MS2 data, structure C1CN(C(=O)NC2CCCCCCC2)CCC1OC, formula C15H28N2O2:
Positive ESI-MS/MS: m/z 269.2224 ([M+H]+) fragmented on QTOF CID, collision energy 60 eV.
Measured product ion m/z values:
65.038 4 C5H5+
67.055 8 C5H7+
68.051 5 C4H6N+
69.057 5 C4H7N+
69.070 13 C5H9+
70.066 3 C4H8N+
71.050 6 C4H7O+
80.050 2 C5H6N+
82.065 9 C5H8N+
84.081 100 C5H10N+
CCS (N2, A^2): 170.1
